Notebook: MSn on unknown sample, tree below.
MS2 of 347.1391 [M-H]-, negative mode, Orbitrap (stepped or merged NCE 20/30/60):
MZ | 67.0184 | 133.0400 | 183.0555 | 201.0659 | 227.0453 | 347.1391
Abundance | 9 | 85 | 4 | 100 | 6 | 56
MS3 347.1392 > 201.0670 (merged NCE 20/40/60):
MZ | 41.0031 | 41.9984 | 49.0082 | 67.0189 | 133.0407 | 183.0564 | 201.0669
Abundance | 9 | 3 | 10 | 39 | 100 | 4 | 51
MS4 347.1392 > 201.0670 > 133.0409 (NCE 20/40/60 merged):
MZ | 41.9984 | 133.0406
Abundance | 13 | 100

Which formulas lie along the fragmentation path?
C21H19N2O3- -(C10H10O)-> C11H9N2O2- -(C4H4O)-> C7H5N2O-
1. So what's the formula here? C21H20N2O3
2. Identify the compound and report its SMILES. CCC(C(=O)Nc1ccccc1NC(=O)c1ccco1)c1ccccc1
